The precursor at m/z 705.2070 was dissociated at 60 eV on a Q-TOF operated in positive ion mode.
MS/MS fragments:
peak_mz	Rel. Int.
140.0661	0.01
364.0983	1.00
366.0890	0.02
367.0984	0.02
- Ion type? [2M+Na]+
- Suggest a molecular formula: C19H19NO3S
- Annotate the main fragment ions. 364.0983 C19H19NNaO3S+
- Propose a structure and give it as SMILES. COC(=O)c1ccc(C(=O)N(C2CC2)C2Cc3ccccc3C2)s1
